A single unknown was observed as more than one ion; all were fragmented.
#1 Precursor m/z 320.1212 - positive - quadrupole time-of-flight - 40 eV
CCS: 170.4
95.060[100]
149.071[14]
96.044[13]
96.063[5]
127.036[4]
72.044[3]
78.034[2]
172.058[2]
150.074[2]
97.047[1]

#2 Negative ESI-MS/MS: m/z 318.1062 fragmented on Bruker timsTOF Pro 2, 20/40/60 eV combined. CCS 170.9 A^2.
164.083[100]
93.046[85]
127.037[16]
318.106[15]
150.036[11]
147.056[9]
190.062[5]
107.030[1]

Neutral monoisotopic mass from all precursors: 319.1139 from 320.1212 as [M+H]+; 319.1135 from 318.1062 as [M-H]-.
FORMULA: C16H15F2N3O2
FRAGMENTS: from the [M-H]- precursor, 164.083 C8H10N3O-; 150.036 C8H5FNO-; 147.056 C8H7N2O-; 127.037 C7H5F2-; 93.046 C5H5N2-
SMILES: c1(CC(=O)NCCC(=O)Nc2ccncc2)cccc(F)c1F
